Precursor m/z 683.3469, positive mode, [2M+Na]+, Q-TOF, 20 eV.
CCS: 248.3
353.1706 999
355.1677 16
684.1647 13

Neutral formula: C16H22N6O2
Identify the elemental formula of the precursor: C32H44N12NaO4+
